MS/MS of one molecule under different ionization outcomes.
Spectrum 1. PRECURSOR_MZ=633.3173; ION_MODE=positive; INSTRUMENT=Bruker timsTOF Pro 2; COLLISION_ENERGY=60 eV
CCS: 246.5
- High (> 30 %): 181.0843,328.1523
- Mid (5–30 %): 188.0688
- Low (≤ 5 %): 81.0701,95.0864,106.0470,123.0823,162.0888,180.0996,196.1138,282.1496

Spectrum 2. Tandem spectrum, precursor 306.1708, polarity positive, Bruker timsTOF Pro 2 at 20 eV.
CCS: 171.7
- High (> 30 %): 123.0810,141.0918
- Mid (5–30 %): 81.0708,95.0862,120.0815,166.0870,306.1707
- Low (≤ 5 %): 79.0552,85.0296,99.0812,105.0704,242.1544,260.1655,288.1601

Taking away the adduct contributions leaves 305.1640 from 633.3173 as [2M+Na]+, 305.1635 from 306.1708 as [M+H]+.
Formula: C17H23NO4
Fragments: from the [2M+Na]+ precursor, 328.1523 C17H23NNaO4+; 196.1138 C14H14N+; 188.0688 C9H11NNaO2+
Smiles: CC1CCC(CCC(=O)NC(Cc2ccccc2)C(=O)O)O1
